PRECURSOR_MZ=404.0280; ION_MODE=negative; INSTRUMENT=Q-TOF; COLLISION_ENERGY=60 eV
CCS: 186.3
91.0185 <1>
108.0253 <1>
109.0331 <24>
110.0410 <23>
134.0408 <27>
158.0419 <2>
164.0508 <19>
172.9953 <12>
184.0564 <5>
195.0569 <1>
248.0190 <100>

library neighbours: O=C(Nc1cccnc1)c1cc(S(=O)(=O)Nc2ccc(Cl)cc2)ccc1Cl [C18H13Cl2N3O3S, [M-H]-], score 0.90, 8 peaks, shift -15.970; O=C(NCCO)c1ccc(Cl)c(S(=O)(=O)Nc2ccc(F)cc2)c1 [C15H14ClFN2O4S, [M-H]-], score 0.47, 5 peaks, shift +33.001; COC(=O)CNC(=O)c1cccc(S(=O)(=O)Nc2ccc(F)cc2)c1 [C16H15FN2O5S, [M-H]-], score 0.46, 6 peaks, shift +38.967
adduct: [M-H]-
neutral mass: 405.0350
candidate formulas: C18H13ClFN3O3S (+0.6 ppm), C22H10F2NO3P (-3.4 ppm), C10H17ClF5N3O2S2 (-4.5 ppm), C12H18Cl2FN3O5S (+6.1 ppm); 234 CHNOPSFCl formulas within 10 ppm
formula: C18H13ClFN3O3S
fragments: 248.0190 C12H7FNO2S-; 110.0410 C6H5FN-
groups: amide, aniline nitrogen, sulfonamide, benzene ring, pyridine, aryl fluoride, aryl chloride
smiles: O=C(Nc1cccnc1)c1cc(S(=O)(=O)Nc2ccc(F)cc2)ccc1Cl
